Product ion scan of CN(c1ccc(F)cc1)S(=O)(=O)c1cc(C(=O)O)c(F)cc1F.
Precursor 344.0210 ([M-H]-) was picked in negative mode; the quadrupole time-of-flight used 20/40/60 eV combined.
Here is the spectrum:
92.0067 2 C6HF-
95.0306 4 C6H4F-
112.0124 63 C6H2F2-
124.0564 48 C7H7FN-
175.9747 32 C6H2F2O2S-
188.0201 7
216.0644 4
300.0305 100 C13H9F3NO2S-
Ion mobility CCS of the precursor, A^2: 249.4
